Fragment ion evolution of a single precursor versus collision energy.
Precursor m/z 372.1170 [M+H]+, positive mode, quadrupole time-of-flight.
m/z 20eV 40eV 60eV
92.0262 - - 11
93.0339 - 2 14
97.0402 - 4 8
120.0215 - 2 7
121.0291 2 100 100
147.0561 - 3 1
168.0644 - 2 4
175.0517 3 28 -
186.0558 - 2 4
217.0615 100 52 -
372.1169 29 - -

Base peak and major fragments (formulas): 93.0339 C6H5O+
Formula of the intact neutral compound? C16H16F3N3O4
Which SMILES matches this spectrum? Cc1nc(COc2ccccc2C(=O)N2CCC(O)(C(F)(F)F)C2)no1
Library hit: 1-{2-[(5-methyl-1,2,4-oxadiazol-3-yl)methoxy]benzoyl}-3-(trifluoromethyl)pyrrolidin-3-ol
